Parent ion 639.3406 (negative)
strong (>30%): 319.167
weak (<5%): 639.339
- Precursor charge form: [2M-H]-
- Give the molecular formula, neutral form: C17H24N2O4
- Any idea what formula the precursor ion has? C34H47N4O8-
- Annotated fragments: 319.167 C17H23N2O4-
- Instrument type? Bruker timsTOF Pro 2
- Which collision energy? 20 eV
- CCS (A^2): 249.6
